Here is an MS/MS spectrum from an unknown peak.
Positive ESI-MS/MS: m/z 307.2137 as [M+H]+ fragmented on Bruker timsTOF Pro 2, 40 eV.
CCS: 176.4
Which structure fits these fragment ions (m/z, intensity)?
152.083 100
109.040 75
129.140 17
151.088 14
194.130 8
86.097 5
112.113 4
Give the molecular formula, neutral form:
C16H26N4O2
State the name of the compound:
4-[3-methyl-1-(propan-2-yl)-1H-pyrazole-4-carbonyl]-3-(2-methylpropyl)piperazin-2-one
Any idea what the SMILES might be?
CC(C)CC1C(=O)NCCN1C(=O)c1cn(C(C)C)nc1C
